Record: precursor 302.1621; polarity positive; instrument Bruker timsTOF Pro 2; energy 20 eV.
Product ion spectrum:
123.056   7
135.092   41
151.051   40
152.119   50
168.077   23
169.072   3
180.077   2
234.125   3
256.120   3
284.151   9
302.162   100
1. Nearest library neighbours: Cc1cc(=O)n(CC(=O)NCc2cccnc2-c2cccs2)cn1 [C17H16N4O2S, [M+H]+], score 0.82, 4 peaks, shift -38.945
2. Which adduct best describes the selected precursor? [M+H]+
3. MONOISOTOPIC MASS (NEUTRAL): 301.1539
4. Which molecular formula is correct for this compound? C15H19N5O2
5. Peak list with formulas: 152.119 C8H14N3+, 151.051 C7H7N2O2+, 135.092 C8H11N2+
6. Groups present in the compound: amide; piperidine; pyrazole
7. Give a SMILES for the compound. c1(C2CCCCN2C(=O)c2nc(C)c(C)[nH]c2=O)cn[nH]c1
8. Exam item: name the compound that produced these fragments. 5,6-dimethyl-3-[2-(1H-pyrazol-4-yl)piperidine-1-carbonyl]-1,2-dihydropyrazin-2-one
